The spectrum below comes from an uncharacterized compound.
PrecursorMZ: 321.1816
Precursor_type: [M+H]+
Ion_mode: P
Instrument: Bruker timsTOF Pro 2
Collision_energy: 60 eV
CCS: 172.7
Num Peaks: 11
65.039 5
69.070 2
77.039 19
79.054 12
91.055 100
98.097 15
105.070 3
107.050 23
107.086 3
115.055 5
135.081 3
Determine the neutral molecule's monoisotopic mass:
320.1736
State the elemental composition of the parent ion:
C17H25N2O4+
MS2 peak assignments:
107.050 C7H7O+; 98.097 C6H12N+; 91.055 C7H7+; 79.054 C6H7+; 77.039 C6H5+
Which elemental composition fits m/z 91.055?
C7H7+
Lost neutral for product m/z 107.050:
C10H18N2O3
Are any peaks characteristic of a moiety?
91.055 = benzyl/tropylium; 77.039 = phenyl
Candidate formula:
C17H24N2O4
How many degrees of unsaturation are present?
7
Contained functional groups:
carboxylic acid, urea, benzene ring, piperidine
SMILES:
CCOc1ccccc1CNC(=O)N1CCC(C)C(C(=O)O)C1
What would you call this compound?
1-{[(2-ethoxyphenyl)methyl]carbamoyl}-4-methylpiperidine-3-carboxylic acid
